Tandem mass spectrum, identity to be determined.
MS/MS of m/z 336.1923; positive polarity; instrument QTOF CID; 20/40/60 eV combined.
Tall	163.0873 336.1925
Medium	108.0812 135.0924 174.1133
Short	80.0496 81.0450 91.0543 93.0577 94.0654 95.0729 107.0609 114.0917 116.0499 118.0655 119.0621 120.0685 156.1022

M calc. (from [M+H]+): 336.1923 - 1.0073 = 335.1850 Da
Mass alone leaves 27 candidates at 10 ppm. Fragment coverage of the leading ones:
C17H25N3O4 +1.5 ppm, 99%
C11H26N7O3P +4.6 ppm, 36%
C15H22FN7O -5.9 ppm, 88%
C17H26ClN5 -7.9 ppm, 84%
C13H21N9O2 +9.6 ppm, 88%
Assigned: C17H25N3O4; ppm error +1.5; rings + double bonds 7.
Fragment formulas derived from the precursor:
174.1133 C8H16NO3+, loss of C9H10N2O
163.0873 C9H11N2O+, loss of C8H15NO3
156.1022 C8H14NO2+, loss of C9H12N2O2
135.0924 C8H11N2+, loss of C9H15NO4
114.0917 C6H12NO+, loss of C11H14N2O3
108.0812 C7H10N+, loss of C10H16N2O4
Fragment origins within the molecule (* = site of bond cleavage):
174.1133 *N1CCC(C(O)C(=O)OC)CC1
163.0873 *C(=O)c1n[nH]c2c1CCCCC2
156.1022 *C(C(=O)OC)C1CCN(*)CC1
135.0924 *c1n[nH]c2c1CCCCC2
Best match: COC(=O)C(O)C1CCN(C(=O)c2n[nH]c3c2CCCCC3)CC1 [C17H25N3O4]
